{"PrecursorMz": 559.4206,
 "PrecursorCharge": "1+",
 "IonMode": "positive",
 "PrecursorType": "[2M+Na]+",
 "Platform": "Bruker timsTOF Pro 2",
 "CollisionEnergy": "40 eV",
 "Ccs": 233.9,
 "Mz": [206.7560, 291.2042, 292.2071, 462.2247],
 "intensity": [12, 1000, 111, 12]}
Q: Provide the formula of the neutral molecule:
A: C15H28N2O2
